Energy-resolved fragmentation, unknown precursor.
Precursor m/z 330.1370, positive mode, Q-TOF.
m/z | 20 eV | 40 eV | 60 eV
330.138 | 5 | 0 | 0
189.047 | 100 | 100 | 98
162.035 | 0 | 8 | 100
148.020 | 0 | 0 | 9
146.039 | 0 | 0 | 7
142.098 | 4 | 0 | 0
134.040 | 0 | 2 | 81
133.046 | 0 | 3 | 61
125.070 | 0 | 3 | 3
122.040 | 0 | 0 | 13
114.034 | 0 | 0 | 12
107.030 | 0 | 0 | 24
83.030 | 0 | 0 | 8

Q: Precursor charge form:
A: [M+H]+
Q: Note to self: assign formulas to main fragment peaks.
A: 189.047 C10H6FN2O+
Q: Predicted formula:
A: C16H16FN5O2
Q: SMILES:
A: Cc1noc(CCCNC(=O)c2c[nH]nc2-c2ccccc2F)n1
